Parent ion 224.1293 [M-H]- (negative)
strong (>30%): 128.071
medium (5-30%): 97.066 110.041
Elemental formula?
C12H19NO3
Formula, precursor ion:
C12H18NO3-
Key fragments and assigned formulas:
128.071 C6H10NO2-, 97.066 C6H9O-
Best-matching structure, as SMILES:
O=C(O)C1CCCCN1C(=O)C1CCCC1
Which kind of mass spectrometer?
Orbitrap ID-X
Collision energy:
NCE 60
